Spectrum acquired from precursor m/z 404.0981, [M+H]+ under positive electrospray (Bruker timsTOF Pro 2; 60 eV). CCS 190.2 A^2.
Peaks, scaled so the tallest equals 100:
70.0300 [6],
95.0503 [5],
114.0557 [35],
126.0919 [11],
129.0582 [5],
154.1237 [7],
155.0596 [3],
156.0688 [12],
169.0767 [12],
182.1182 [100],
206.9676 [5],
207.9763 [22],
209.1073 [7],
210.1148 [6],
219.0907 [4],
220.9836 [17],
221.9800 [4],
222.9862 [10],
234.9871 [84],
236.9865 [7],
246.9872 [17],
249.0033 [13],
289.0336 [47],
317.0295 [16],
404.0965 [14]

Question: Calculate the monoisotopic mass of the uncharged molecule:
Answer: 403.0895
Question: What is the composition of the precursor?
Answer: C19H23BrN3O2+
Question: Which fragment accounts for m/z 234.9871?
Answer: C10H8BrN2+
Question: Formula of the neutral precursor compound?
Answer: C19H22BrN3O2
Question: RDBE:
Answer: 10
Question: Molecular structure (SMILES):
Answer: O=C(C1CCN(c2ccnc3ccc(Br)cc23)CC1)N1CCOCC1
